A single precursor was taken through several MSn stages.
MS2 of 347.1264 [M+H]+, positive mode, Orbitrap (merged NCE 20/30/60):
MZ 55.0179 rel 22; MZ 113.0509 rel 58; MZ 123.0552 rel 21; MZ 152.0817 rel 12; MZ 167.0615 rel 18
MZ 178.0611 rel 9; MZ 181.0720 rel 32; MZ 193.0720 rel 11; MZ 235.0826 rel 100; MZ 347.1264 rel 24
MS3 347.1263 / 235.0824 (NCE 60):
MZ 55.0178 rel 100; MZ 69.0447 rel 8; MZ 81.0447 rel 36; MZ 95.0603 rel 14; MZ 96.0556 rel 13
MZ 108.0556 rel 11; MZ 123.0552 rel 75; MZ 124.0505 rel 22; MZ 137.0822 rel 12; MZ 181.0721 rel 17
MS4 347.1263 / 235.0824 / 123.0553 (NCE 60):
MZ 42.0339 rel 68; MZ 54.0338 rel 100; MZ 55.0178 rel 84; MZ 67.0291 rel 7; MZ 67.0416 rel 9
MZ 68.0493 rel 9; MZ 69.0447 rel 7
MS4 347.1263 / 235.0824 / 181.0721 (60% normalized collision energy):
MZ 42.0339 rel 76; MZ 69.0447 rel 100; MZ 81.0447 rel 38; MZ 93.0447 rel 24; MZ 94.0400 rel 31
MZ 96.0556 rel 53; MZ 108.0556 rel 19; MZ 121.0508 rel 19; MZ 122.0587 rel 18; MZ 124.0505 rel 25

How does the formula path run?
C15H16FN6O3+, minus C5H5FN2 gives C10H11N4O3+, minus C4H4N2O2 gives C6H7N2O+
C15H16FN6O3+, minus C5H5FN2 gives C10H11N4O3+, minus C3H2O gives C7H9N4O2+
- Formula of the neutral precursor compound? C15H15FN6O3
- Canonical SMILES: Cn1c(=O)c2c(ncn2CCC(=O)Nc2ccncc2F)n(C)c1=O
